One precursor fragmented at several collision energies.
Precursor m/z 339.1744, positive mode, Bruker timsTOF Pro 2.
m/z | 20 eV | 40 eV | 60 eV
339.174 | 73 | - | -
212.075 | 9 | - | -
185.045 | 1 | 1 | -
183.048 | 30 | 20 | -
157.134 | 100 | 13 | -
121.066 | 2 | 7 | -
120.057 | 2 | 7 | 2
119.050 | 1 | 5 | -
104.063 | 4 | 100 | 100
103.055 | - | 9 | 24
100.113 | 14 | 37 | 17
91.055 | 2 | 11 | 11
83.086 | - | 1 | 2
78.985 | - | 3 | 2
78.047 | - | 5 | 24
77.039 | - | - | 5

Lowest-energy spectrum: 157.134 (C8H17N2O+) on top. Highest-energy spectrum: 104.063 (C8H8+) on top.
Adduct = [M+H]+
Formula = C17H26N2O3S
Smiles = CC1CCCN(C(=O)CNC(CS(C)(=O)=O)c2ccccc2)C1
